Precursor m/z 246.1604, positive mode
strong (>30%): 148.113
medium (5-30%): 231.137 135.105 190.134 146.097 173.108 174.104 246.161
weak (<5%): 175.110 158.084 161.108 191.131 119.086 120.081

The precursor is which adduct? [M+H]+. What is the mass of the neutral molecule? 245.1528. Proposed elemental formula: C14H19N3O. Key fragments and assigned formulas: 231.137 C13H17N3O+, 190.134 C11H16N3+, 174.104 C10H12N3+, 148.113 C10H14N+, 146.097 C10H12N+, 135.105 C9H13N+. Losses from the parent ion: CH3 (a methyl radical) to 231.137. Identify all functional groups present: aniline nitrogen; benzene ring. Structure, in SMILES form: CCc1nc(CNc2c(C)cc(C)cc2C)no1. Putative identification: N-[(5-ethyl-1,2,4-oxadiazol-3-yl)methyl]-2,4,6-trimethylaniline. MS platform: Bruker timsTOF Pro 2. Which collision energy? 20 eV. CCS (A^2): 161.0.
